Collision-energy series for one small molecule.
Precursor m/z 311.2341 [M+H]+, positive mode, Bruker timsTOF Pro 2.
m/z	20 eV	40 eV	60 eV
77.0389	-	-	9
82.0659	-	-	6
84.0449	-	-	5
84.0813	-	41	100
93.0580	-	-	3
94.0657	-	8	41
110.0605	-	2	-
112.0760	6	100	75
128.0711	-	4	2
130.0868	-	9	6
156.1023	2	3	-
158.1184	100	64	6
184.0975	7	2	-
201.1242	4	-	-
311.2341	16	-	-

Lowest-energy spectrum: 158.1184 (C8H16NO2+) on top. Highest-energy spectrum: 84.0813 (C5H10N+) on top.
Q: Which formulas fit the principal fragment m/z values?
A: 158.1184 C8H16NO2+; 112.0760 C6H10NO+; 94.0657 C6H8N+; 84.0813 C5H10N+
Q: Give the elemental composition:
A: C17H30N2O3
Q: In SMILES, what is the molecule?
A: O=C(NC1CCCC(C)C1C)N1CCC(C(=O)OCC)CC1
